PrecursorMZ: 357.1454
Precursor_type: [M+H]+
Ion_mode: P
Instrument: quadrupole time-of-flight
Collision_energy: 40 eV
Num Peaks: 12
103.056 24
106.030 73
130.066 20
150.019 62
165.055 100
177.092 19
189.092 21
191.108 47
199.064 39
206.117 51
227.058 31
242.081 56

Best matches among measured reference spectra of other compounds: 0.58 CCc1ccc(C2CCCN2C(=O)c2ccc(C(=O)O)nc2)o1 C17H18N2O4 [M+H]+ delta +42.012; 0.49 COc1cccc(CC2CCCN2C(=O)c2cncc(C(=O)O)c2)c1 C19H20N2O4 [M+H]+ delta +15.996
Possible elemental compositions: C16H21FN2O6 (-0.7 ppm), C19H20N2O5 (+2.5 ppm), C14H21ClF4N4 (-2.7 ppm), C17H22F2N2O2S (+3.1 ppm), C18H23F2O3P (+8.0 ppm); 77 CHNOPSFCl formulas within 10 ppm
Elemental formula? C19H20N2O5
Key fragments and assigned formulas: 206.117 C12H16NO2+; 199.064 C12H9NO2+; 191.108 C12H15O2+; 189.092 C12H13O2+; 150.019 C7H4NO3+; 130.066 C9H8N+; 106.030 C6H4NO+; 103.056 C8H7+
Identify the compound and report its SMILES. COc1ccc(C2CCCN2C(=O)c2ccc(C(=O)O)nc2)c(OC)c1
